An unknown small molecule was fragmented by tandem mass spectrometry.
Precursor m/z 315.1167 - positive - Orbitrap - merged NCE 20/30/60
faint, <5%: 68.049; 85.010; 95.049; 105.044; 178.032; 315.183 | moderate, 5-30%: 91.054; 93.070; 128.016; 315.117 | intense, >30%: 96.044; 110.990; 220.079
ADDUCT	[M+H]+
NEUTRAL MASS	314.1089
PRECURSOR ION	C17H19N2O2S+
FRAGMENTS	220.079 C12H14NOS+, 128.016 C5H6NOS+, 110.990 C5H3OS+, 96.044 C5H6NO+, 93.070 C7H9+, 91.054 C7H7+, 85.010 C4H5S+
FORMULA	C17H18N2O2S
RDBE	10
GROUPS	amide, pyridine, piperidine, pyrrolidine, thiophene
SMILES	c1ccc(OC2CC3CCC(C2)N3C(=O)c2ccsc2)cn1
